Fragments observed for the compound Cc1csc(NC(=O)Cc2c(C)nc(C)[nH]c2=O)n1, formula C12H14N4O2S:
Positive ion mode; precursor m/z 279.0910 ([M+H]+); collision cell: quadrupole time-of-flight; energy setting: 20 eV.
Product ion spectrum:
>30%: 165.0669 / 137.0720 / 115.0335 | 5-30%: 279.0909 / 117.0295
Ion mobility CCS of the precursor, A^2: 161.4
